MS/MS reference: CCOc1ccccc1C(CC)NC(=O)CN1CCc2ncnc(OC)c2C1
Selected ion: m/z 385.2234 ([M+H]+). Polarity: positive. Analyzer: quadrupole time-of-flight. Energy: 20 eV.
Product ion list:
strong (>30%): 163.1124 [C11H15O+]
medium (5-30%): 385.2244 [C21H29N4O3+] 135.0810 [C9H11O+] 223.1195 [C10H15N4O2+] 178.0982 [C9H12N3O+]
weak (<5%): 107.0494 [C7H7O+] 137.0720 [C7H9N2O+]
